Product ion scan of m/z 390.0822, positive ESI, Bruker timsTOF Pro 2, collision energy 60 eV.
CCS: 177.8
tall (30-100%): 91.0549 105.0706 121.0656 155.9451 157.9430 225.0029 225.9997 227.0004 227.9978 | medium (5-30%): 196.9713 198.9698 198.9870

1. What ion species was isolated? [M+H]+
2. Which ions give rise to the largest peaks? 225.9997 C8H9BrN3+, 225.0029 C9H10BrN2+, 198.9870 C7H8BrN2+, 196.9713 C7H6BrN2+, 155.9451 C5H3BrN+, 121.0656 C8H9O+, 105.0706 C8H9+, 91.0549 C7H7+
3. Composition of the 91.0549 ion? C7H7+
4. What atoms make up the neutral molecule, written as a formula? C18H20BrN3O2
5. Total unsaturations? 10
6. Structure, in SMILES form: Brc1ccc(N2CCN(C(=O)C(OC)c3ccccc3)CC2)nc1
